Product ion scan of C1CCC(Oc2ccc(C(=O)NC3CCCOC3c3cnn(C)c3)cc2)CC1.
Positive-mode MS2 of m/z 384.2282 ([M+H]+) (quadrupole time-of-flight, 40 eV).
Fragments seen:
1) (93.034 4%)
2) (95.061 10%)
3) (121.029 100%)
4) (137.071 6%)
5) (138.055 3%)
6) (165.103 35%)
7) (203.108 3%)
